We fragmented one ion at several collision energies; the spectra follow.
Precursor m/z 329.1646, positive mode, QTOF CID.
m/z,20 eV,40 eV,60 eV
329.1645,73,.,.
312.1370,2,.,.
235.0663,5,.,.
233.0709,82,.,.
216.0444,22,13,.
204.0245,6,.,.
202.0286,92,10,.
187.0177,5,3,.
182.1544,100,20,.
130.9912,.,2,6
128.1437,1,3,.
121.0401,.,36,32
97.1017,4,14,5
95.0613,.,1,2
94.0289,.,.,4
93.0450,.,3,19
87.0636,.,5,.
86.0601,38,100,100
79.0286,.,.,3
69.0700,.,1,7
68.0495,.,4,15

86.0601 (C4H8NO+) becomes the base peak at high energy, while 182.1544 (C11H20NO+) holds that role at low energy.
Question: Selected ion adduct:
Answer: [M+H]+
Question: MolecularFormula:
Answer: C14H24N4O3S
Question: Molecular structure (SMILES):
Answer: CN(C(=O)CCn1cc(S(N)(=O)=O)cn1)C1CCCCCC1
